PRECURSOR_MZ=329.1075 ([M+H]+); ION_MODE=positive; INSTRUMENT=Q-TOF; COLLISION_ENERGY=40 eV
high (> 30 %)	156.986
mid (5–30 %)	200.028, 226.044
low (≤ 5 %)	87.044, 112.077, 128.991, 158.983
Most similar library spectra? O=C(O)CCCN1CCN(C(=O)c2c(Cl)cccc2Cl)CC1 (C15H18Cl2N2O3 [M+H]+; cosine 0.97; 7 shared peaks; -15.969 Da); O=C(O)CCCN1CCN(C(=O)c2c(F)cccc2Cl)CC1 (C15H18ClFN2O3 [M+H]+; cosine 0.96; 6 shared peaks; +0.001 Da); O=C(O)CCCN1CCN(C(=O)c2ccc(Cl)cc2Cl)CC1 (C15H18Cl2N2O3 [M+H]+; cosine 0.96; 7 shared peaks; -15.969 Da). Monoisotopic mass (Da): 328.0990. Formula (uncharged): C15H18ClFN2O3. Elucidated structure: O=C(O)CCCN1CCN(C(=O)c2ccc(Cl)cc2F)CC1.
